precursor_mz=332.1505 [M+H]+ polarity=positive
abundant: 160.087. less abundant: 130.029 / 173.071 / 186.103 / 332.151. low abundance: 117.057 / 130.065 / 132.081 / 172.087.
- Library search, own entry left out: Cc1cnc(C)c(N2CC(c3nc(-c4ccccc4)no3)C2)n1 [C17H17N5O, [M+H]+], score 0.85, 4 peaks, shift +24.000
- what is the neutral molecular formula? C19H17N5O
- Please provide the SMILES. Cc1cc(-c2ccncc2)nn1CCNC(=O)c1cccc(C#N)c1
- Which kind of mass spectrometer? Orbitrap ID-X
- CE: NCE 45
